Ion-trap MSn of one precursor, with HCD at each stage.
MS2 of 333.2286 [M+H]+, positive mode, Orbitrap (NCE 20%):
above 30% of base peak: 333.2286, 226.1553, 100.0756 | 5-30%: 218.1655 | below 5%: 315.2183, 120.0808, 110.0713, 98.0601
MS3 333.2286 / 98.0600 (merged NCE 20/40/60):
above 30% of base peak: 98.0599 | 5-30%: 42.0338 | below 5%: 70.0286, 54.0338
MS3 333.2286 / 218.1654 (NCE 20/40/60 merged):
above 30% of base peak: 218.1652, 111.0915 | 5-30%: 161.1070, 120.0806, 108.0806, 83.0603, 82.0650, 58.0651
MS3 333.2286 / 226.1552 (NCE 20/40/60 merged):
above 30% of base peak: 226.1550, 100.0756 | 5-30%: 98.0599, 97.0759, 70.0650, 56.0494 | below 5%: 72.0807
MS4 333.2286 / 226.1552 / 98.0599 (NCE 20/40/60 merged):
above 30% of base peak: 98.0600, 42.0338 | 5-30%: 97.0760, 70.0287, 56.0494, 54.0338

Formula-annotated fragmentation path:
C18H29N4O2+, minus C13H21N3O gives C5H8NO+
C18H29N4O2+, minus C5H9NO2 gives C13H20N3+
C18H29N4O2+, minus C7H9N gives C11H20N3O2+, minus C6H12N2O gives C5H8NO+
{"formula": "C18H28N4O2", "smiles": "Cc1cccc(CCN2CCN(C(=O)CN3CCOCC3)CC2)n1"}
